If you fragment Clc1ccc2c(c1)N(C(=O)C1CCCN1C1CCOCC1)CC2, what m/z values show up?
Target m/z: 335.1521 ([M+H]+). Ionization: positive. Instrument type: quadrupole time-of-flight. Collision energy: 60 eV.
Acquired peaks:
# Abundant (above 30% of base peak)
110.0977 154.1235
# Less abundant (5-30%)
70.0663 84.0815 124.1128 130.0658 131.0733 166.0433
Ion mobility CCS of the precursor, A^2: 180.5
